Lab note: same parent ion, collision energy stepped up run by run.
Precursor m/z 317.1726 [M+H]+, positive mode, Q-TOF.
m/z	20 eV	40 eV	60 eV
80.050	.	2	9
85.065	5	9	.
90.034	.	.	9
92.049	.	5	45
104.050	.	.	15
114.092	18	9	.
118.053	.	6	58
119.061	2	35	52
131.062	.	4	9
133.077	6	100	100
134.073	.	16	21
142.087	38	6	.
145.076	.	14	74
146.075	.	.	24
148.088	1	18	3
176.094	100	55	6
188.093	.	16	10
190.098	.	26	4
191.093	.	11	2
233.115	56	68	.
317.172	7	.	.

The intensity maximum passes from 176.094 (C8H10N5+) at low energy to 133.077 (C8H9N2+) at high energy.
FRAGMENTS	233.115 C10H13N6O+; 188.093 C9H10N5+; 176.094 C8H10N5+; 142.087 C7H12NO2+; 133.077 C8H9N2+; 119.061 C7H7N2+; 118.053 C7H6N2+; 114.092 C6H12NO+
FORMULA	C15H20N6O2
NAME	2,2-dimethyl-N-({[3-(1-methyl-1H-1,2,3,4-tetrazol-5-yl)phenyl]carbamoyl}methyl)propanamide
SMILES	Cn1nnnc1-c1cccc(NC(=O)CNC(=O)C(C)(C)C)c1
